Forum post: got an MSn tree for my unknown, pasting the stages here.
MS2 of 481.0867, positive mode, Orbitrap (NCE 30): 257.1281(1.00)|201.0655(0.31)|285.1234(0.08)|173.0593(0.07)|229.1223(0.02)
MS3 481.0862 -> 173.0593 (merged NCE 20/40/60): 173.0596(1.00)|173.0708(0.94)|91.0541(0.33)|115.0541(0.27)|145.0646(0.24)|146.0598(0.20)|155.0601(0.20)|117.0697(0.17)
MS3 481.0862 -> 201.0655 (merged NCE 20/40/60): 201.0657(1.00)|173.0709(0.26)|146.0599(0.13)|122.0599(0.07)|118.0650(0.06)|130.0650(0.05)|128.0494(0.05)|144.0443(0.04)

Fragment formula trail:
C23H22BrN4O3+ -(C12H13BrN2O)-> C11H9N2O2+
1. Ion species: [M+H]+
2. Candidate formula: C23H21BrN4O3
3. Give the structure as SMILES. c1cc(OCCCC)ccc1-c1ccc(=O)n(Cc2nc(-c3ccccc3Br)no2)n1
4. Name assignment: 2-{[3-(2-BROMOPHENYL)-1,2,4-OXADIAZOL-5-YL]METHYL}-6-(4-BUTOXYPHENYL)-2,3-DIHYDROPYRIDAZIN-3-ONE
